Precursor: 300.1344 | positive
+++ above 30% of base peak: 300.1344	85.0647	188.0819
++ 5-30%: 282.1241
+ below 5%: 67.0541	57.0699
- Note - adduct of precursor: [M+H]+
- what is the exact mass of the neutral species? 299.1270
- Molecular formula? C16H17N3O3
- SMILES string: O=C(Nc1ncc(Oc2ccccc2)cn1)C1CCCCO1
- Instrument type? Orbitrap ID-X
- Collision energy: NCE 20
